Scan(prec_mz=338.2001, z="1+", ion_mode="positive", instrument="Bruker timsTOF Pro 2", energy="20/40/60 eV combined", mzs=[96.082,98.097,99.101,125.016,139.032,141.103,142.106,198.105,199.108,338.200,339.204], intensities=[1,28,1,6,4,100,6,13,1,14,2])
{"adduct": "[M+H]+", "formula": "C18H28ClN3O", "groups": "secondary amine, urea, benzene ring, piperidine, aryl chloride", "smiles": "CC(C)(CNC(=O)NCC1CCNCC1)Cc1cccc(Cl)c1", "name": "1-[3-(3-chlorophenyl)-2,2-dimethylpropyl]-3-[(piperidin-4-yl)methyl]urea"}
